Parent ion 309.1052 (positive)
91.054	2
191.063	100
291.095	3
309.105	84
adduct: [M+H]+
formula: C18H16N2OS
smiles: O=C(Cc1ccccc1)Nc1ncc(Cc2ccccc2)s1
name: N-(5-benzyl-1,3-thiazol-2-yl)-2-phenylacetamide
instrument: Orbitrap ID-X
collision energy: NCE 20%
